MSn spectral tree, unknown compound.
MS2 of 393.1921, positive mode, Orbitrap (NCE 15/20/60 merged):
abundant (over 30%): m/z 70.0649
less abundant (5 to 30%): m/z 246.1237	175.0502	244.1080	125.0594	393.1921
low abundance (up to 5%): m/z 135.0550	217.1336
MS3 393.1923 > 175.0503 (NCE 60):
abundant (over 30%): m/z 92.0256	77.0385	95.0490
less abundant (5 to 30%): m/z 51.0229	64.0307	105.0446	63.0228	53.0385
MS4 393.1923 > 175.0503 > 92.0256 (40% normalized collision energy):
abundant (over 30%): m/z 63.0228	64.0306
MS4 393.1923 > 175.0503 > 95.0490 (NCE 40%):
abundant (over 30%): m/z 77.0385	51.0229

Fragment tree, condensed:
C22H25N4O3+ -(C13H18N2O)-> C9H7N2O2+ -(C3H3N2O)-> C6H4O+
C22H25N4O3+ -(C13H18N2O)-> C9H7N2O2+ -(C3N2O)-> C6H7O+
- Which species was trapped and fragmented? [M+H]+
- Write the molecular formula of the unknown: C22H24N4O3
- Give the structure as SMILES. COc1cccc(-c2noc(C3CCCN3C(=O)Nc3cc(C)cc(C)c3)n2)c1
- Putative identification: N-(3,5-dimethylphenyl)-2-[3-(3-methoxyphenyl)-1,2,4-oxadiazol-5-yl]pyrrolidine-1-carboxamide
